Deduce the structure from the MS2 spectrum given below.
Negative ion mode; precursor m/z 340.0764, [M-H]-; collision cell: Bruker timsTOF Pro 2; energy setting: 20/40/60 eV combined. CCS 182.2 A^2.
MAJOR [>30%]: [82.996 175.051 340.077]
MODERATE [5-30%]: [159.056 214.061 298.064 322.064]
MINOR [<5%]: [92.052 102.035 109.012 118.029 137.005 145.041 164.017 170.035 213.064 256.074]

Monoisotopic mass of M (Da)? 341.0834
Fragment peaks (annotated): 214.061 C11H8N3O2-; 175.051 C9H7N2O2-; 82.996 C4H3S-
Interpret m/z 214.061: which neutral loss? C6H6OS
Anyone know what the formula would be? C17H15N3O3S
Functional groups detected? amide, benzene ring, thiophene
Suggested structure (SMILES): C(=O)(Nc1ccccc1C(=O)NC)c1nc(-c2cccs2)oc1C
